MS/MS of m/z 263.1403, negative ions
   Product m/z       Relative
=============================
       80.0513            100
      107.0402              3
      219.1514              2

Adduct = [M-H]-
Formula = C14H20N2O3
Fragments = 80.0513 C5H6N-
Groups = carboxylic acid; amide; piperidine
Smiles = C1(CCC(=O)O)CCCCN1C(=O)c1cccn1C
Instrument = Bruker timsTOF Pro 2
Collision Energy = 40 eV
Ccs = 164.3
